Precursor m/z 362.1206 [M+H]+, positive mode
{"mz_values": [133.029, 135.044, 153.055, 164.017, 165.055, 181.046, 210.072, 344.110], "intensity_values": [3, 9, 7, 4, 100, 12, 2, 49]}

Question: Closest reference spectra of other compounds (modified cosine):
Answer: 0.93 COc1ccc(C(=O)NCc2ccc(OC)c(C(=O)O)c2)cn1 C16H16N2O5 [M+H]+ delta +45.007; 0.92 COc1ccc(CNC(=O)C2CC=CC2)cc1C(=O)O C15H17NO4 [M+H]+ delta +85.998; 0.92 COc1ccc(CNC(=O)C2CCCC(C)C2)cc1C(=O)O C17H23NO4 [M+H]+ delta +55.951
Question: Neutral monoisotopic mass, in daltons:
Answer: 361.1126
Question: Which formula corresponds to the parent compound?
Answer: C19H17F2NO4
Question: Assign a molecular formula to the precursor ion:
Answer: C19H18F2NO4+
Question: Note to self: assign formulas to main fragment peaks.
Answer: 344.110 C19H16F2NO3+; 181.046 C10H7F2O+; 165.055 C9H9O3+; 153.055 C8H9O3+; 135.044 C8H7O2+
Question: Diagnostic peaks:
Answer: 135.044 = methylenedioxybenzyl or methoxybenzoyl
Question: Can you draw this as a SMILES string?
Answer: COc1ccc(CNC(=O)C2CC2c2ccc(F)c(F)c2)cc1C(=O)O
Question: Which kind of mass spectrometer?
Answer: Bruker timsTOF Pro 2
Question: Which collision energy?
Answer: 20 eV
Question: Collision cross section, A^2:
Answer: 189.2
